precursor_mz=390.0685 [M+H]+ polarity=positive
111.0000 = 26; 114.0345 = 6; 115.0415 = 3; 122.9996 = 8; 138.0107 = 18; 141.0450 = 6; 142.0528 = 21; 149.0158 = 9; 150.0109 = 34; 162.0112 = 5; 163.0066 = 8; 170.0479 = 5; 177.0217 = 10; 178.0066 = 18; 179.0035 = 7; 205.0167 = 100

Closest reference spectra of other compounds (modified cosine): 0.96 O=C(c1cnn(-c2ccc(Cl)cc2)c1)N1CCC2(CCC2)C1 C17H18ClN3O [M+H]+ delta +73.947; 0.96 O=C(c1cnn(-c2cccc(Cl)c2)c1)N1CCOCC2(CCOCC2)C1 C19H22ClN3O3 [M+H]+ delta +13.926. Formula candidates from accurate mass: C18H16ClN3O3S (+2.9 ppm), C19H9ClFN7 (+5.2 ppm), C13H20Cl2F2N3O2P (-6.7 ppm); 184 CHNOPSFCl formulas within 10 ppm. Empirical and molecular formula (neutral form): C18H16ClN3O3S. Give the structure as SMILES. CCS(=O)(=O)c1cccc(NC(=O)c2cnn(-c3cccc(Cl)c3)c2)c1. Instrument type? Bruker timsTOF Pro 2. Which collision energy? 60 eV. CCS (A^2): 204.2.
